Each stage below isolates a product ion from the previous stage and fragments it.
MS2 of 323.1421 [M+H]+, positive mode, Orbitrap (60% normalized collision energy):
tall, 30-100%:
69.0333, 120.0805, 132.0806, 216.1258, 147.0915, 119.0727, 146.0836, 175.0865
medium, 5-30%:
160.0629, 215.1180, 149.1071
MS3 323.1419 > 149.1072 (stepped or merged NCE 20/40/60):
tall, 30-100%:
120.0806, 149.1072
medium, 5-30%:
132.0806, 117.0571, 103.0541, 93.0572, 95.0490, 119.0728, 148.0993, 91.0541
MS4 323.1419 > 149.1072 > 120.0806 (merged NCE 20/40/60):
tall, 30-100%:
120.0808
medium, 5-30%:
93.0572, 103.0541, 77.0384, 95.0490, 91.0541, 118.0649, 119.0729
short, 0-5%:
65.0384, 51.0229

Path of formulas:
C16H23N2O3S+ -(C7H10O3S)-> C9H13N2+ -(CH3N)-> C8H10N+
Question: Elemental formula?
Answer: C16H22N2O3S
Question: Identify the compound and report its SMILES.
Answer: CC(C)S(=O)(=O)Nc1ccc2c(c1)CN(C(=O)C1CC1)CC2
